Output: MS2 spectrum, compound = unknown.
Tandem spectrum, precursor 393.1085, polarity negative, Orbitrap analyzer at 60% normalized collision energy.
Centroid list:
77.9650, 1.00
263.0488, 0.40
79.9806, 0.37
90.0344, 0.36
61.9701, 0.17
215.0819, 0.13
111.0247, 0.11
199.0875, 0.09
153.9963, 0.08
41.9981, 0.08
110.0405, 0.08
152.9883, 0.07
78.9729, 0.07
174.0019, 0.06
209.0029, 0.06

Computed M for [M-H]-: 393.1085 + 1.0073 = 394.1158
Only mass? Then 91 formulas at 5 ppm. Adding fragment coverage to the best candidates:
C9H18F4N8O3S -0.2 ppm, 96%
C19H20F2N2O3S -1.3 ppm, 100%
C13H21F2N6O2PS +1.4 ppm, 87%
C10H22F3N6O3PS -1.5 ppm, 96%
C14H20F6N2O2S +2.1 ppm, 95%
Assigned: C19H20F2N2O3S; ppm error -1.3; rings + double bonds 10.
Fragment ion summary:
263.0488 C12H11N2O3S-, loss of C7H8F2
90.0344 C6H4N-, loss of C13H15F2NO3S
79.9806 H2NO2S-, loss of C19H17F2NO
77.9650 NO2S-, loss of C19H19F2NO
61.9701 NOS-, loss of C19H19F2NO2
Substructure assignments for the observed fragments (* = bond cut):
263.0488 *c1ccc(C(=O)N2CCCCC2*)cc1S(N)(=O)=O
79.9806 *S(N)(=O)=O
77.9650 *S(N)(=O)=O
Formula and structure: C19H20F2N2O3S; NS(=O)(=O)c1cc(C(=O)N2CCCCC2Cc2ccc(F)cc2)ccc1F
